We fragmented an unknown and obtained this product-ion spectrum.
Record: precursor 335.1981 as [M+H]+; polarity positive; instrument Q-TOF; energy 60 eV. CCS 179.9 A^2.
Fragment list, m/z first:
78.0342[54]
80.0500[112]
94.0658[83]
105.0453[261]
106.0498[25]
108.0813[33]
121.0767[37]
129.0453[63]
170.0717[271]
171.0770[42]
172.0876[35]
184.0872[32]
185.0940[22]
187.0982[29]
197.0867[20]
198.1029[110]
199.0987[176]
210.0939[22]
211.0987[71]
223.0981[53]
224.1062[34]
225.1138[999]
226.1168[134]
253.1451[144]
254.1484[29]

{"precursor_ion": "C19H23N6+", "formula": "C19H22N6", "rdbe": "12", "smiles": "Cc1cnn(C2CCCN(c3cc(C)nc(-c4cccnc4)n3)C2)c1", "name": "4-methyl-6-[3-(4-methyl-1H-pyrazol-1-yl)piperidin-1-yl]-2-(pyridin-3-yl)pyrimidine"}
